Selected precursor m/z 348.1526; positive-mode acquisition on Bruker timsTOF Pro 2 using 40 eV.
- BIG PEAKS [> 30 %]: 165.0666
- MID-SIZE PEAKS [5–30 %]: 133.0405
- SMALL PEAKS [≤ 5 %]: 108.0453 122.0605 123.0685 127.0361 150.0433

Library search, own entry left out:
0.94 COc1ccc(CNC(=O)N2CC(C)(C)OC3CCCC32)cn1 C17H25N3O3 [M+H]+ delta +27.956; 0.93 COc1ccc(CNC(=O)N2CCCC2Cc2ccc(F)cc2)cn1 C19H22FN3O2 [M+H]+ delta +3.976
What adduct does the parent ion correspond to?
[M+H]+
Candidate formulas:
C21H21N3S (-0.9 ppm), C10H21ClF3N7O (+1.4 ppm), C18H19F2N3O2 (+2.3 ppm), C12H21F4N3O4 (-4.3 ppm), C16H27FNO2PS (-8.9 ppm); 61 CHNOPSFCl formulas within 10 ppm
So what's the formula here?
C18H19F2N3O2
Formula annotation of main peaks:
165.0666 C8H9N2O2+, 150.0433 C7H6N2O2+, 127.0361 C7H5F2+
Functional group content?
methoxy; urea; benzene ring; pyridine; aryl fluoride
Candidate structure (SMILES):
COc1ccc(CNC(=O)N(Cc2ccc(F)cc2F)C2CC2)cn1
